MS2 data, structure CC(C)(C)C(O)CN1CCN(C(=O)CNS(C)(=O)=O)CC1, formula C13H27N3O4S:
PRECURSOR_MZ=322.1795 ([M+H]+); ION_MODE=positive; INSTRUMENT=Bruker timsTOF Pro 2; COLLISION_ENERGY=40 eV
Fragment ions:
strong (>30%): 234.091 [C8H16N3O3S+] 99.092 [C5H11N2+] 248.106 [C9H18N3O3S+]
medium (5-30%): 113.107 [C6H13N2+] 125.071 [C6H9N2O+] 205.065 [C7H13N2O3S+] 98.084 [C5H10N2+] 179.049 108.012 [C2H6NO2S+] 236.088 70.065 [C4H8N+] 113.071 [C5H9N2O+] 97.076 [C5H9N2+]
weak (<5%): 127.087 [C6H11N2O+] 99.056 [C4H7N2O+] 304.168 [C13H26N3O3S+]
CCS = 173.5
